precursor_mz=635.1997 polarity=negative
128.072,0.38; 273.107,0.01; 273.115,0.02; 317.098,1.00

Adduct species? [2M-H]-
Best-fit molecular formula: C16H18N2O3S
Best-matching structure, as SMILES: O=C(CCc1nc2ccccc2s1)NC1(C(=O)O)CCCC1
Instrument: Bruker timsTOF Pro 2
CE: 40 eV
CCS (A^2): 248.3
